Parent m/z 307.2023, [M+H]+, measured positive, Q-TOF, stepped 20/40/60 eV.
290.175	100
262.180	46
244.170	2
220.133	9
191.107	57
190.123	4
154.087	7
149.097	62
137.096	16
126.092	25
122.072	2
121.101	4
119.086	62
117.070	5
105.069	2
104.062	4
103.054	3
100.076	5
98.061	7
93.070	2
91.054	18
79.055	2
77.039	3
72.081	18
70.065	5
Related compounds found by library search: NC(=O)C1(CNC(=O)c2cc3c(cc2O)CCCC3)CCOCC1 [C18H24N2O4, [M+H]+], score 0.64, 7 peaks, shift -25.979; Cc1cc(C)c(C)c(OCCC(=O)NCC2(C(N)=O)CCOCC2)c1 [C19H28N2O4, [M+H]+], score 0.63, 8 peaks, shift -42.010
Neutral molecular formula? C17H26N2O3
Q: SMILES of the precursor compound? Cc1cc(C)c(C)c(OCCC(=O)NCC(C)(C)C(N)=O)c1
